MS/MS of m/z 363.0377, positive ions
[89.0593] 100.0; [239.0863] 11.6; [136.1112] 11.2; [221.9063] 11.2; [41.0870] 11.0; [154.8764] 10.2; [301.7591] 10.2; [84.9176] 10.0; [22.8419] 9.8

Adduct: [M+H]+
Formula: C13H19BrN2O3S
Name: 4-bromo-3-methoxy-N-[(piperidin-3-yl)methyl]benzene-1-sulfonamide
Smiles: COc1cc(S(=O)(=O)NCC2CCCNC2)ccc1Br
Instrument: Bruker timsTOF Pro 2
Collision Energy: 20/40/60 eV combined
Ccs: 258.6
